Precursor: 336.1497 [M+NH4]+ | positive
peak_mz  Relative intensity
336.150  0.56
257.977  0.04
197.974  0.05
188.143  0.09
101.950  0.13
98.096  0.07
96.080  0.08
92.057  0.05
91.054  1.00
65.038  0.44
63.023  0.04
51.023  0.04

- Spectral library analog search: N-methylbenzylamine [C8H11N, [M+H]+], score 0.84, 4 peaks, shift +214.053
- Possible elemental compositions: C16H24Cl2O2 (+1.7 ppm), C15H18N4O2S (+2.6 ppm), C14H23ClN2O2S (-3.2 ppm), C11H23FO7S (+3.2 ppm); 28 CHNOPSFCl formulas within 5 ppm
- Write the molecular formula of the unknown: C15H18N4O2S
- Can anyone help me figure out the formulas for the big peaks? 91.054 C7H7+, 51.023 C4H3+
- Resolved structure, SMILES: O=S(=O)(Cc1ccccc1)Nc1cnc(N2CCCC2)nc1
- Instrument: Orbitrap ID-X, MSn scans merged into one pseudo-MS2
- Energy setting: NCE 20/30/40/60 merged
